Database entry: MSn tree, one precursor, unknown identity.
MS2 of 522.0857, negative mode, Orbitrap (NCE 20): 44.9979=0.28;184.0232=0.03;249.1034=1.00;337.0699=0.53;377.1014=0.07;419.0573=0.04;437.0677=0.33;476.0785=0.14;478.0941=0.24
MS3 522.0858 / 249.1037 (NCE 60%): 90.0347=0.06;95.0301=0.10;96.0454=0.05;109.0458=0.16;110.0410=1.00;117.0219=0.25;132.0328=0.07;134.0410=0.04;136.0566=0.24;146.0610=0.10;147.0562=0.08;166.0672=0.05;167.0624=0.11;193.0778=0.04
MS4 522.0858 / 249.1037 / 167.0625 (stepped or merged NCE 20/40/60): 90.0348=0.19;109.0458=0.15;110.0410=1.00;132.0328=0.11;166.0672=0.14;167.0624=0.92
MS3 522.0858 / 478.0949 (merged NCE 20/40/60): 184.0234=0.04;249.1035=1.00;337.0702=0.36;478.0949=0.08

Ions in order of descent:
C22H16F4N5O4S-, minus CO2 gives C21H16F4N5O2S-
ADDUCT	[M+HCOO]-
FORMULA	C21H15F4N5O2S
CLASS	Organoheterocyclic compounds > Azolidines > Imidazolidines
NAME	apalutamide
SMILES	CNC(=O)c1ccc(N2C(=S)N(c3cnc(C#N)c(C(F)(F)F)c3)C(=O)C23CCC3)cc1F
